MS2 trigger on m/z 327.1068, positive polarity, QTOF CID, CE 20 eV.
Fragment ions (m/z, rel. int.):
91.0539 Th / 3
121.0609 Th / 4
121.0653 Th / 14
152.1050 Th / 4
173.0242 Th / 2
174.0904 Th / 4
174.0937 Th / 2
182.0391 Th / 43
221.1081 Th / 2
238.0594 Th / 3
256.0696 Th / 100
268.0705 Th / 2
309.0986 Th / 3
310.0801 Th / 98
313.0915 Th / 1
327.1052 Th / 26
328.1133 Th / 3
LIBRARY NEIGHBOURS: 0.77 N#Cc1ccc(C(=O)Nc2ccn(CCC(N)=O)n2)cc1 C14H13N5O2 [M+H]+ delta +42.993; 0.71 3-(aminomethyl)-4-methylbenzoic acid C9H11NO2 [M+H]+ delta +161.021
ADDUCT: [M+H]+
CANDIDATE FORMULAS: C14H13F3N4O2 (+1.4 ppm), C12H18F3N2O3P (-3.6 ppm), C17H12F2N4O (+4.9 ppm), C8H15F5N4O4 (-5.6 ppm), C20H11FN4 (+8.4 ppm); 69 CHNOPSFCl formulas within 10 ppm
FORMULA: C14H13F3N4O2
RDBE: 9
GROUPS: amide; benzene ring; pyrazole; trifluoromethyl
SMILES: NC(=O)CCn1ccc(NC(=O)c2ccc(C(F)(F)F)cc2)n1
NAME: N-[1-(2-carbamoylethyl)-1H-pyrazol-3-yl]-4-(trifluoromethyl)benzamide
